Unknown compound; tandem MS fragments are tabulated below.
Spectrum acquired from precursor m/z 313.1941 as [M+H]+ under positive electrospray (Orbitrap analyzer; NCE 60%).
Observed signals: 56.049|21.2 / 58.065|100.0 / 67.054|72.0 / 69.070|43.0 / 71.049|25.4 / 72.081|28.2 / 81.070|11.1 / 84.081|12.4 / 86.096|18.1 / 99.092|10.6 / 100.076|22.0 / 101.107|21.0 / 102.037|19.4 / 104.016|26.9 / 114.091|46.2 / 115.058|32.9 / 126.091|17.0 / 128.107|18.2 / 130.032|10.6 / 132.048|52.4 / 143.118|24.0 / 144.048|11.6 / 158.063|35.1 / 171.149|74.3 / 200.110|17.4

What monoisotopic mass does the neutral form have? 312.1871
Precursor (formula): C16H29N2O2S+
MS2 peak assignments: 171.149 C9H19N2O+; 158.063 C7H12NOS+; 132.048 C5H10NOS+; 115.058 C6H11S+; 114.091 C6H12NO+; 69.070 C5H9+; 67.054 C5H7+; 58.065 C3H8N+
m/z 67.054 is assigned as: C5H7+
To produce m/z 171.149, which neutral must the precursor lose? C7H10OS
Elemental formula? C16H28N2O2S
Unsaturation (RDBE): 4
Which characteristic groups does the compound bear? amide, tertiary amine, thioether
Write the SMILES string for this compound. O=C(CSC1CCCC1)N1CCCN(C2CCOC2)CC1
